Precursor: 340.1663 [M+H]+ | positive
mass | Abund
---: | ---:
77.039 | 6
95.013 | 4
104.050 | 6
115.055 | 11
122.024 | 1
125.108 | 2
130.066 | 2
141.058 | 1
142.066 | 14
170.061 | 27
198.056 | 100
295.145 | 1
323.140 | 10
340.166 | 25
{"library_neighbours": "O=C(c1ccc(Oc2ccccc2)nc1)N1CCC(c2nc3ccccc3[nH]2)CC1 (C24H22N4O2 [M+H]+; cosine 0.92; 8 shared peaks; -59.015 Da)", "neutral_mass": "339.1583", "formula": "C19H21N3O3", "fragments": "323.140 C19H19N2O3+; 198.056 C12H8NO2+; 170.061 C11H8NO+; 142.066 C10H8N+; 104.050 C7H6N+; 77.039 C6H5+", "groups": "amide; benzene ring; pyridine; piperidine", "smiles": "CC1CCC(C(N)=O)CN1C(=O)c1ccc(Oc2ccccc2)nc1", "instrument": "Bruker timsTOF Pro 2", "collision_energy": "20/40/60 eV combined", "ccs": "184.2"}
